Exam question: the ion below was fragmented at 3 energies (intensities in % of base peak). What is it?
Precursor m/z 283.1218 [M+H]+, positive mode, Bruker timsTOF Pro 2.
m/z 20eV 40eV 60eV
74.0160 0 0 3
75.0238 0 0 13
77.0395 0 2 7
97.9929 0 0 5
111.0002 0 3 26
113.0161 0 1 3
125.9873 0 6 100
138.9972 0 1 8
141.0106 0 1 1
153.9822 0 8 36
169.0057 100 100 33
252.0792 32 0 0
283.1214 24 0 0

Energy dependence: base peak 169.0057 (C8H6ClO2+) at low CE -> 125.9873 (C6H3ClO+) at high CE.
{"fragments": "252.0792 C13H15ClNO2+, 169.0057 C8H6ClO2+, 153.9822 C7H3ClO2+, 125.9873 C6H3ClO+, 111.0002 C6H4Cl+, 75.0238 C6H3+", "formula": "C14H19ClN2O2", "smiles": "CNC1CCCN(C(=O)c2c(Cl)cccc2OC)C1"}
